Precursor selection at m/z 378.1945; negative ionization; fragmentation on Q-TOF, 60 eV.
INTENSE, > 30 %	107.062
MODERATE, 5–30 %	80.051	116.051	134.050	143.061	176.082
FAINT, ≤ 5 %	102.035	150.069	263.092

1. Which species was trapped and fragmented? [M-H]-
2. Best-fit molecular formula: C21H25N5O2
3. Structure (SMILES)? C(c1ccc(C#N)cc1)N1CCN(C(=O)c2n[nH]c3c2CC(C)OC3C)CC1
